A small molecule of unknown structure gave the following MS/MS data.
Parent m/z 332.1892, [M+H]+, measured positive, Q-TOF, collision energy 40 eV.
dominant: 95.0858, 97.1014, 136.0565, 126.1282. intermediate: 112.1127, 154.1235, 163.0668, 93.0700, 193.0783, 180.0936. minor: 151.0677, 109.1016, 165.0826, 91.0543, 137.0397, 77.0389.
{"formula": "C17H22FN5O", "smiles": "Cc1cc(-c2nnn(CC(=O)NC3CCC(C)CC3)n2)ccc1F"}
